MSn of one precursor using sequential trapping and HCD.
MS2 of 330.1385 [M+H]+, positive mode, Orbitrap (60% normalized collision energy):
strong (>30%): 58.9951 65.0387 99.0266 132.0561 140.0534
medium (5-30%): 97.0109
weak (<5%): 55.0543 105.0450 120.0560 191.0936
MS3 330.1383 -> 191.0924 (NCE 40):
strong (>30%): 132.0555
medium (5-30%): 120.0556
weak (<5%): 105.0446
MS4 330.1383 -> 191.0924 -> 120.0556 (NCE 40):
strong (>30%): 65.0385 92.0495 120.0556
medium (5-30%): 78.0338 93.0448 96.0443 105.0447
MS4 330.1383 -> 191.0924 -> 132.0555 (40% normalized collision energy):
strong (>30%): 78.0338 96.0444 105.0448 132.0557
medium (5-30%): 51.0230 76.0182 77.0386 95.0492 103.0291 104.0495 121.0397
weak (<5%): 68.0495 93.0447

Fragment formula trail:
C16H20N5OS+ -(C7H9NS)-> C9H11N4O+ -(C3H5NO)-> C6H6N3+
C16H20N5OS+ -(C7H9NS)-> C9H11N4O+ -(C2H5NO)-> C7H6N3+
FORMULA: C16H19N5OS
SMILES: Cc1nc(C)c(C(C)N(C)C(=O)Cn2ncc3cccnc32)s1
